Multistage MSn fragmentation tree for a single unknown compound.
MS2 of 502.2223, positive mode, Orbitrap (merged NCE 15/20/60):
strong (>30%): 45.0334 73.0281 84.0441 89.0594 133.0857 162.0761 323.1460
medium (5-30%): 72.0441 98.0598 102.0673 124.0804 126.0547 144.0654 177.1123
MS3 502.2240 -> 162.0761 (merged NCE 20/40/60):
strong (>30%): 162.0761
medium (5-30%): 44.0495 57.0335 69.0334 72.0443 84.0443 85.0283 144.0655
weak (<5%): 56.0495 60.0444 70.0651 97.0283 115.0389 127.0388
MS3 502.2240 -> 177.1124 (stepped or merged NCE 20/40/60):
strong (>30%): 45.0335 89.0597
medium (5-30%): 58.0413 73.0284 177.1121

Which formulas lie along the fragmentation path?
C18H36N3O13+ -(C12H24N2O9)-> C6H12NO4+
C18H36N3O13+ -(C10H19N3O9)-> C8H17O4+
ADDUCT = [M+H]+
FORMULA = C18H35N3O13
CLASS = Carbohydrates and carbohydrate conjugates
NP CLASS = Carbohydrates / Polyols
NAME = D-Glucosaminide
SMILES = NC1C(OC2C(CO)OC(OC3C(CO)OC(O)C(N)C3O)C(N)C2O)OC(CO)C(O)C1O
